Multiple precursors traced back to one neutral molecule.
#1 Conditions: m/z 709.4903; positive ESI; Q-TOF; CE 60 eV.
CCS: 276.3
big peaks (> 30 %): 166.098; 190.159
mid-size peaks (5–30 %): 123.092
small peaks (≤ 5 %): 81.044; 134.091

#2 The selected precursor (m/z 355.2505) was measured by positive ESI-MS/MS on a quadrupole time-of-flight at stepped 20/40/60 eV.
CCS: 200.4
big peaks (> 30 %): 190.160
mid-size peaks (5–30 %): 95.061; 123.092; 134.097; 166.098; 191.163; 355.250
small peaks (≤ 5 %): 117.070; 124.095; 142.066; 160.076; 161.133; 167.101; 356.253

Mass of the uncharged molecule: 354.2415 from 709.4903 as [2M+H]+; 354.2432 from 355.2505 as [M+H]+.
1. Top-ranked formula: C21H30N4O
2. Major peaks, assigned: from the [2M+H]+ precursor, 190.159 C13H20N+; 166.098 C8H12N3O+; 123.092 C7H11N2+
3. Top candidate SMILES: Cc1cc(CC(C)NC(=O)N2CCc3ccc(C(C)(C)C)cc3C2)n[nH]1
4. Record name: 7-tert-butyl-N-[1-(5-methyl-1H-pyrazol-3-yl)propan-2-yl]-1,2,3,4-tetrahydroisoquinoline-2-carboxamide
